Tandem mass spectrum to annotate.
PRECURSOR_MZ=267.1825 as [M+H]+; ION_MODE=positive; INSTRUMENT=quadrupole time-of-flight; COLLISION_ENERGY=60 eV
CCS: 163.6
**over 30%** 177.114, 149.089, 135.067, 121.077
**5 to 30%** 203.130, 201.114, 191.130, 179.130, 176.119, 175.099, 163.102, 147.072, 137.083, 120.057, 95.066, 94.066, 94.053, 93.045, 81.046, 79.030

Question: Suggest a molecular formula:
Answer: C13H22N4O2
Question: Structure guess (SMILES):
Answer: C1CCN(c2cc(N(C)CC(O)COC)ncn2)C1
